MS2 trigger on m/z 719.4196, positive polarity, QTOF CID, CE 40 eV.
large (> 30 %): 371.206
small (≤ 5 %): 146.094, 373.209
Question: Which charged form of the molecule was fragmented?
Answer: [2M+Na]+
Question: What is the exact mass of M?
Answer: 348.2161
Question: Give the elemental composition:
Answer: C18H28N4O3
Question: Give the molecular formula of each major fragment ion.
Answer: 371.206 C18H28N4NaO3+
Question: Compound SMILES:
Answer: c1[nH]n(C2CCN(C(=O)C3CCCCC3)CC2)c(=N)c1C(=O)OCC
